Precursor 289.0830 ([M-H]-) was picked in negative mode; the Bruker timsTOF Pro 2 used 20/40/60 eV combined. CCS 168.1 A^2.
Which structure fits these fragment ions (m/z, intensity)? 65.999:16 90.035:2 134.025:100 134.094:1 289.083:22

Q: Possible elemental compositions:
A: C14H14N2O5 (0.0 ppm), C11H15FN2O6 (-3.9 ppm), C15H15FN2OS (+4.7 ppm), C10H21F2O3PS (-4.9 ppm); 43 CHNOPSFCl formulas within 10 ppm
Q: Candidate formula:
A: C14H14N2O5
Q: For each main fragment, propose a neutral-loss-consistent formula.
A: 134.025 C7H4NO2-, 65.999 C3NO-
Q: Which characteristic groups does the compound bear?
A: carboxylic acid, amide, piperidine, furan
Q: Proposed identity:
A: 1-[5-(furan-2-yl)-1,2-oxazole-3-carbonyl]piperidine-3-carboxylic acid
Q: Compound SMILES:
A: O=C(O)C1CCCN(C(=O)c2cc(-c3ccco3)on2)C1
